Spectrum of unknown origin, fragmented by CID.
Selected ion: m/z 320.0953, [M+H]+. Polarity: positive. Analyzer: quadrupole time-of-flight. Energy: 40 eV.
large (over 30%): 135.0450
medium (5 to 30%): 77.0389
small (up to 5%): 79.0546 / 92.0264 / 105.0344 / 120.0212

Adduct [M+H]+ -> M = 320.0953 - 1.0073 = 319.0880 Da
Accurate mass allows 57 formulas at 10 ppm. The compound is C16H17NO4S (+0.6 ppm, 9 rings plus double bonds).
Fragment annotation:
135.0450 C8H7O2+, loss of C8H11NO2S; methylenedioxybenzyl or methoxybenzoyl
77.0389 C6H5+, loss of C10H13NO4S; phenyl
Give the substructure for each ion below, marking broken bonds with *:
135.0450 *C(=O)c1ccccc1OC
77.0389 *c1ccccc1
Output: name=N-[2-(benzenesulfonyl)ethyl]-2-methoxybenzamide; formula=C16H17NO4S; smiles=COc1ccccc1C(=O)NCCS(=O)(=O)c1ccccc1
